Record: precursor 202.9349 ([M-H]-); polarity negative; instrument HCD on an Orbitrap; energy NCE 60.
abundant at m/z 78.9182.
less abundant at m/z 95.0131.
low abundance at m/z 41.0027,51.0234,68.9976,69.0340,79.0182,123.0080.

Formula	C6H5BrO3
Name	2-bromobenzene-1,3,5-triol
Smiles	Oc1cc(O)cc(O)c1Br
